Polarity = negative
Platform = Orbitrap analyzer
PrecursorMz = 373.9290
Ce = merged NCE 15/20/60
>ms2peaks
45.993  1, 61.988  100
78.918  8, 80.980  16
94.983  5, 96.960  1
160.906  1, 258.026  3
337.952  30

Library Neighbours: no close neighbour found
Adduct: [M+Cl]-
Neutral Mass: 338.9598
Formula: C10H14BrNO3S2
Precursor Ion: C10H14BrClNO3S2-
Fragments: 337.952 C10H13BrNO3S2-; 80.980 C4HS-; 78.918 Br-
Diagnostic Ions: 78.918 = bromide
Smiles: O=S(=O)(NCC1CCOCC1)c1ccc(Br)s1
